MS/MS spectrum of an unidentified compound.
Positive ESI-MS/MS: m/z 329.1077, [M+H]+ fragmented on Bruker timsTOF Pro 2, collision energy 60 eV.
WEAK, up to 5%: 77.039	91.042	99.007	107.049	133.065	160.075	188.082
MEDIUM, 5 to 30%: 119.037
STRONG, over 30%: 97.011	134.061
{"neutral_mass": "328.0994", "precursor_ion": "C16H17N4O2S+", "fragments": "188.082 C10H10N3O+, 97.011 C5H5S+", "formula": "C16H16N4O2S", "smiles": "c1cc(OC)ccc1-c1nc(CNC(=O)Cc2cccs2)n[nH]1"}
